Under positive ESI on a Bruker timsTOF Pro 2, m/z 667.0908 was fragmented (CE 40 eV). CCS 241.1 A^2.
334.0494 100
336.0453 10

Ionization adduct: [2M+H]+
State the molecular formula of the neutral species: C12H13F2N3O2S2
